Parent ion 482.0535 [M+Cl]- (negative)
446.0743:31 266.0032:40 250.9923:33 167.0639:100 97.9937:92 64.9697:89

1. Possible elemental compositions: C21H22ClN3O2S2 (-0.2 ppm), C18H15ClFN7O4 (-3.8 ppm), C11H24Cl2FN3O10 (+4.1 ppm); 163 CHNOPSFCl formulas within 5 ppm
2. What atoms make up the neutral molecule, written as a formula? C21H22ClN3O2S2
3. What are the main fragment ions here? 64.9697 HO2S-
4. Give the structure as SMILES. O=S(=O)(NCC1CCCN(c2nccs2)C1)c1cccc(-c2ccc(Cl)cc2)c1
5. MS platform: Orbitrap ID-X
6. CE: NCE 60%
